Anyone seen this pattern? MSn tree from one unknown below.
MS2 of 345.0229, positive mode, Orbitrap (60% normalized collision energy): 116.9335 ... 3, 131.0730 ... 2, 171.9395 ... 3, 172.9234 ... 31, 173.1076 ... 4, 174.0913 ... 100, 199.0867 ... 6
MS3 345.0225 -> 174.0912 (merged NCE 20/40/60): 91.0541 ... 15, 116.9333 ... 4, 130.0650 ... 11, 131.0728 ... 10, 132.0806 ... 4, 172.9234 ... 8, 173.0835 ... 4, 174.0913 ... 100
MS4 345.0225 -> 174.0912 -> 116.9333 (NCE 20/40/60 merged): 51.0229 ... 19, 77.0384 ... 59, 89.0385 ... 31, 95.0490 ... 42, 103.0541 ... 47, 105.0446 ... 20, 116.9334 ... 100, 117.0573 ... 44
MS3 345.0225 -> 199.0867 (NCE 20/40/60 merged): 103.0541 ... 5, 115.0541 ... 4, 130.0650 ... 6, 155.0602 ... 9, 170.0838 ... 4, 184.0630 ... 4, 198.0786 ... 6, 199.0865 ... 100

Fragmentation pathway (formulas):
C16H14BrN2O2+ -(C4H3BrO)-> C12H11N2O+
Question: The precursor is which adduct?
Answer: [M+H]+
Question: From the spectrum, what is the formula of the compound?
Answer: C16H13BrN2O2
Question: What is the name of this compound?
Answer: 5-bromo-N-(2,6-dimethylquinolin-4-yl)furan-2-carboxamide
Question: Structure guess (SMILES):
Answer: Cc1ccc2nc(C)cc(NC(=O)c3ccc(Br)o3)c2c1
